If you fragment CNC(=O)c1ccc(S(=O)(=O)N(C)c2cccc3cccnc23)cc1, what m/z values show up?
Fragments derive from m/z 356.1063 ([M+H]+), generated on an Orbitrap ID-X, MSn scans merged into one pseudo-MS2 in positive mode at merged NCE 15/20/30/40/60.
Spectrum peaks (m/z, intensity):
dominant [> 30 %] at m/z 130.0651 [C9H8N+]	157.0760 [C10H9N2+]	158.0838 [C10H10N2+].
intermediate [5–30 %] at m/z 77.0385 [C6H5+]	95.0491	102.0464	103.0542	129.0573 [C9H7N+]	356.1060 [C18H18N3O3S+].
minor [≤ 5 %] at m/z 78.0464 [C6H6+]	128.0494 [C9H6N+]	155.0604 [C10H7N2+].
